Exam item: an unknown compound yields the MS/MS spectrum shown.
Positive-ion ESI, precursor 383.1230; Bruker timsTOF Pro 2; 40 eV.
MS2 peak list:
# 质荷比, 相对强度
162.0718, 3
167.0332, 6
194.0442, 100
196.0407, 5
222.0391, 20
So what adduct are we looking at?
[M+H]+
Chemical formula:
C21H19FN2O2S
Structure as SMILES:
Cc1sc(=O)n(CC(=O)N2CCCc3ccccc32)c1-c1ccc(F)cc1
